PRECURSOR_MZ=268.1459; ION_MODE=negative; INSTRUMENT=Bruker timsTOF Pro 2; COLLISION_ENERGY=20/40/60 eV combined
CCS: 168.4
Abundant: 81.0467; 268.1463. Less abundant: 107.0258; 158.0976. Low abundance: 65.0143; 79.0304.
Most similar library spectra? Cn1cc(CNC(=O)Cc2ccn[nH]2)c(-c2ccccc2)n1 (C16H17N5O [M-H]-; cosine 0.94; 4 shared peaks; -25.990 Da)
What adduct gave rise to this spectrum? [M-H]-
Predicted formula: C16H19N3O
Formula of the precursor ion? C16H18N3O-
Give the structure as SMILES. Cc1ccc2c(c1)C(NC(=O)Cc1ccn[nH]1)C(C)C2
Structure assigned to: N-(2,6-dimethyl-2,3-dihydro-1H-inden-1-yl)-2-(1H-pyrazol-5-yl)acetamide
